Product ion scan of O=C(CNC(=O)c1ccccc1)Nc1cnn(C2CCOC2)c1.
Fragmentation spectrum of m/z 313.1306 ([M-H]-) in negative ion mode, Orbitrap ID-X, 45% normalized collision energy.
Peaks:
moz = [41.998,81.033,83.024,108.020,116.050,120.045,132.045,134.061,160.040,163.064,215.069,235.082,313.130]
I = [11,9,7,23,29,21,7,17,100,6,10,11,16]
